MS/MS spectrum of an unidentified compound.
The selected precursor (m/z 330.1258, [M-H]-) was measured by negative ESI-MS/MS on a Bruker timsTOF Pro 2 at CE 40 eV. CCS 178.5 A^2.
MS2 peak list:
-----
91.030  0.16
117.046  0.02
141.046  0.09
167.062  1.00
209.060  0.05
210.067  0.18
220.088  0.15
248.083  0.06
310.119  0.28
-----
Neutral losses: FH (hydrogen fluoride) to 310.119. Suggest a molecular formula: C17H18FN3O3. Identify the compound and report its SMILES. O=C(NCC1COCCO1)c1cccnc1Nc1ccccc1F. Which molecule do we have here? N-[(1,4-dioxan-2-yl)methyl]-2-[(2-fluorophenyl)amino]pyridine-3-carboxamide.
